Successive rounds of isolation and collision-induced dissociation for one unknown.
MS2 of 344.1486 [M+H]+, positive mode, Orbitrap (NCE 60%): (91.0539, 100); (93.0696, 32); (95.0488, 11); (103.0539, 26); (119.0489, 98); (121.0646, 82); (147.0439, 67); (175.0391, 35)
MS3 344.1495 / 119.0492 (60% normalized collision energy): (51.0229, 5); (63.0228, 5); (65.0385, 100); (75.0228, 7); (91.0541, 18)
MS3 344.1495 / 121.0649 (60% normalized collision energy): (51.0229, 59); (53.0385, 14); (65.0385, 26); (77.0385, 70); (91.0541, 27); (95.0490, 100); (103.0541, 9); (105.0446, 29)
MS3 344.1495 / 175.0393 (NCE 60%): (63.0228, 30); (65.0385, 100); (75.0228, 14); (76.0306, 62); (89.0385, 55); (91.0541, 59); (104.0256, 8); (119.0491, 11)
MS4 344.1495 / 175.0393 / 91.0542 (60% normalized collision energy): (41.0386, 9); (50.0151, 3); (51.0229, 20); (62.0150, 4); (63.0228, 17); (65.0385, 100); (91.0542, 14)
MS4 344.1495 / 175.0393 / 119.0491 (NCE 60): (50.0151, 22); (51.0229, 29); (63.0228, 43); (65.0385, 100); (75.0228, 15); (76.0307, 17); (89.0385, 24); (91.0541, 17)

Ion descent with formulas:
C19H22NO5+, minus C11H15NO4 gives C8H7O+
C19H22NO5+, minus C11H13NO4 gives C8H9O+
C19H22NO5+, minus C9H15NO2 gives C10H7O3+, minus C3O3 gives C7H7+
C19H22NO5+, minus C9H15NO2 gives C10H7O3+, minus C2O2 gives C8H7O+
formula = C19H21NO5
smiles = COc1cc(C=CC(=O)NCCc2ccc(O)cc2)cc(OC)c1O
name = N-Trans-Sinapoyltyramine
